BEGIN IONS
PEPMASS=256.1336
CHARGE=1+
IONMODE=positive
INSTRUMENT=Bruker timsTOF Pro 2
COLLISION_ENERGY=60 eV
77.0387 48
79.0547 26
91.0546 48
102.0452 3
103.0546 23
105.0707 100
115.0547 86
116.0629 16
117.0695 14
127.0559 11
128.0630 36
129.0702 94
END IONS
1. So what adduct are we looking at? [M+H-H2O]+
2. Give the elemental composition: C16H19NO3
3. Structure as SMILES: Cc1ccccc1C1CCCN1C(=O)C1CC1C(=O)O
